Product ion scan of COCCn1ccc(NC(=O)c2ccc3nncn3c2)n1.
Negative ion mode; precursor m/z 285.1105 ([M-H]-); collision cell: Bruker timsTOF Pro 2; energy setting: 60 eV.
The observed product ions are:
89.0267  6
90.0355  10
91.0300  64
92.0251  9
106.0415  4
108.0229  5
118.0414  100
118.0474  20
130.0425  2
166.0621  3
CCS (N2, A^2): 173.3
